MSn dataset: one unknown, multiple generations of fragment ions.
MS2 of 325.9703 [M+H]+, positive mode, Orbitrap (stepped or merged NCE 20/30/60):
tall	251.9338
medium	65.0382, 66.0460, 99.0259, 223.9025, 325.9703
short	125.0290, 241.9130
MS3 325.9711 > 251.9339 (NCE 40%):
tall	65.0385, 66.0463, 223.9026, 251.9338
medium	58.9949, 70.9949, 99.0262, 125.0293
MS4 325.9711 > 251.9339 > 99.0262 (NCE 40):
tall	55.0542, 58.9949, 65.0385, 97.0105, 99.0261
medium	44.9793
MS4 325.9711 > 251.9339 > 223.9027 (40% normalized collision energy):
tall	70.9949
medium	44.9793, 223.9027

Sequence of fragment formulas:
C9H13INO2S+ -(C3H6O2)-> C6H7INS+ -(C2H4)-> C4H3INS+
Assigned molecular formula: C9H12INO2S
Structure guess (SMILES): CCOC(=O)C(C)(C)c1csc(I)n1
